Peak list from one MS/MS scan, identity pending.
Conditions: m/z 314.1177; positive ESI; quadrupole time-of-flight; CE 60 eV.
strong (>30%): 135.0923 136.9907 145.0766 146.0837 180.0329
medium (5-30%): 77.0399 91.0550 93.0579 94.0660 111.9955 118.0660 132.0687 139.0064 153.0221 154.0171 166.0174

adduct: [M+H]+
neutral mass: 313.1094
precursor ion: C16H17ClN5+
fragments: 180.0329 C8H7ClN3+; 146.0837 C9H10N2+; 145.0766 C9H9N2+; 136.9907 C6H2ClN2+; 135.0923 C8H11N2+
formula: C16H16ClN5
rdbe: 11
groups: nitrile, pyridine, piperidine, pyrimidine, aryl chloride
smiles: Cc1nccc(C2CCCN(c3ccc(Cl)c(C#N)n3)C2)n1
